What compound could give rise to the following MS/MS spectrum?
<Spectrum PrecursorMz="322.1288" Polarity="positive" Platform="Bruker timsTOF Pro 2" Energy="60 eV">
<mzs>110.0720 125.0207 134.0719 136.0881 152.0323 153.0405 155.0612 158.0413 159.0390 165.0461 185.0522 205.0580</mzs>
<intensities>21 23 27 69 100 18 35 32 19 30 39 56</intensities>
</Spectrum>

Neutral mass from [M+H]+: 322.1288 - 1.0073 = 321.1215 Da.
Considering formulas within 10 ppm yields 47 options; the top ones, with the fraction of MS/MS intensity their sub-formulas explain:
C12H16ClN9 -0.6 ppm, 69%
C9H19N7O4S -1.2 ppm, 79%
C10H20FN7S2 +3.0 ppm, 79%
C15H14F3N5 +4.3 ppm, 92%
C9H16FN7O5 +5.7 ppm, 66%
In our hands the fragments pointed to C15H14F3N5: +4.3 ppm, RDBE 10.
Explaining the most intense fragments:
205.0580 C11H7F2N2+, loss of C4H8FN3
185.0522 C11H6FN2+, loss of C4H9F2N3
155.0612 C10H7N2+, loss of C5H8F3N3
152.0323 C8H4F2N+, loss of C7H11FN4
136.0881 C7H10N3+, loss of C8H5F3N2
134.0719 C7H8N3+, loss of C8H7F3N2
125.0207 C7H3F2+, loss of C8H12FN5
The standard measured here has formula C15H14F3N5 and structure Cc1nc2n(n1)CC(Nc1cc(C#N)ccc1C(F)(F)F)CC2.
